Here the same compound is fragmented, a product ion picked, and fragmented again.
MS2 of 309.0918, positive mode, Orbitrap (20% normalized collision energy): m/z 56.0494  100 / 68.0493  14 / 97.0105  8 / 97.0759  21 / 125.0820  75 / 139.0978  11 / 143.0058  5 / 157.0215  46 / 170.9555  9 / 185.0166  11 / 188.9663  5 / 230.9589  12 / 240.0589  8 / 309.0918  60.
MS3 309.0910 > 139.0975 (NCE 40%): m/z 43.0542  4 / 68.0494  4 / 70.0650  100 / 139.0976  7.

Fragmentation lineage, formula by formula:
C14H15ClFN4O+ -(C8H4ClFO)-> C6H11N4+
Q: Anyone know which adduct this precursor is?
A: [M+H]+
Q: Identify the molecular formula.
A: C14H14ClFN4O
Q: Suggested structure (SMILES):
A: O=C(CCc1c(F)cccc1Cl)N1CC(n2ccnn2)C1
